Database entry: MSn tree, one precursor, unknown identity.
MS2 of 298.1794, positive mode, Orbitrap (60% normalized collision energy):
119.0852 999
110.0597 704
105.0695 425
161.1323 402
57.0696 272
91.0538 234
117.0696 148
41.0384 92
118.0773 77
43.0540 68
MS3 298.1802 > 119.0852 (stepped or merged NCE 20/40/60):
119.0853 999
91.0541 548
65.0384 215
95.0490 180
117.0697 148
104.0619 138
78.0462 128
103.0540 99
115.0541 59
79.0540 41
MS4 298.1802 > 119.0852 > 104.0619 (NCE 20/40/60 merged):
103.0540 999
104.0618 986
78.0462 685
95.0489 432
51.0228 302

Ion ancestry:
C19H24NO2+ -(C10H13NO2)-> C9H11+ -(CH3)-> C8H8+
Question: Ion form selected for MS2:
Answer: [M+H]+
Question: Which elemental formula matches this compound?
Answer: C19H23NO2
Question: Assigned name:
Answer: ibuprofen piconol
Question: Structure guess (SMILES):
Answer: CC(C)Cc1ccc(C(C)C(=O)OCc2ccccn2)cc1
